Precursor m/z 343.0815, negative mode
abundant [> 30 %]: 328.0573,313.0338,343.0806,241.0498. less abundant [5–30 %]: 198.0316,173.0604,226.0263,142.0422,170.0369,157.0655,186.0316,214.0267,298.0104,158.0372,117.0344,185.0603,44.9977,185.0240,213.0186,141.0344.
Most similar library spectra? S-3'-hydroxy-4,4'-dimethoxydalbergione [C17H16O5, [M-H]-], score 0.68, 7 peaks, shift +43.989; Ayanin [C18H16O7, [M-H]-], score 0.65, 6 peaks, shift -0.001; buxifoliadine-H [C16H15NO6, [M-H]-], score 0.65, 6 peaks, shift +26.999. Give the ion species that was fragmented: [M-H]-. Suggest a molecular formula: C18H16O7. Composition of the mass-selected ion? C18H15O7-. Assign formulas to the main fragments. 328.0573 C17H12O7-, 313.0338 C16H9O7-, 186.0316 C11H6O3-, 185.0240 C11H5O3-. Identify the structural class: Flavonoids / O-methylated flavonoids. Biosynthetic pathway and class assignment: Shikimates and Phenylpropanoids > Flavonoids. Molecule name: Nevadensin. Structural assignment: COc1c(O)c(OC)c2oc(-c3ccc(OC)cc3)cc(=O)c2c1O. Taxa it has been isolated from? Mentha x piperita, Limnophila geoffrayi and 28 more. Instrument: Orbitrap ID-X, MSn scans merged into one pseudo-MS2. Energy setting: NCE 20/30/40/60 merged.
